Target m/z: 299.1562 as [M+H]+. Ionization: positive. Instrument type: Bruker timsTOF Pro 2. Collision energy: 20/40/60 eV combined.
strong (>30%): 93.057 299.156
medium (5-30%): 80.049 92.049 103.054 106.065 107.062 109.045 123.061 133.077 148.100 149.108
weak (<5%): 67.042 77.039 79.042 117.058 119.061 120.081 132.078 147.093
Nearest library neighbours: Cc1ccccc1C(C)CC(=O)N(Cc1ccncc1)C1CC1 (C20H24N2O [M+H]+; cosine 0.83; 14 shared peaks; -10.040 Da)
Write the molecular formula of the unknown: C18H19FN2O
Which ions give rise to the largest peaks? 149.108 C9H13N2+; 148.100 C9H12N2+; 123.061 C8H8F+; 109.045 C7H6F+; 106.065 C7H8N+; 103.054 C8H7+; 93.057 C6H7N+; 80.049 C5H6N+
Q: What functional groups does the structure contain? amide, benzene ring, pyridine, aryl fluoride
Elucidated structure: O=C(CCc1ccccc1F)N(Cc1ccncc1)C1CC1
